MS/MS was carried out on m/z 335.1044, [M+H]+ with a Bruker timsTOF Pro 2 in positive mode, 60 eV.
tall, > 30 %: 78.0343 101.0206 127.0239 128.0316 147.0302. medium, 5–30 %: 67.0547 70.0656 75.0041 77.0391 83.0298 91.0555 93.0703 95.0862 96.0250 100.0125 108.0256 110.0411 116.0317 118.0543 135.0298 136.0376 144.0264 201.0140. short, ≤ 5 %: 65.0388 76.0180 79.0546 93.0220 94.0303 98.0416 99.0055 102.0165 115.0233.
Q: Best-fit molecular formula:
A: C14H17F3N2O2S
Q: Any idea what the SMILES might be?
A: CN(CC1CC=CCC1)S(=O)(=O)c1cccnc1C(F)(F)F
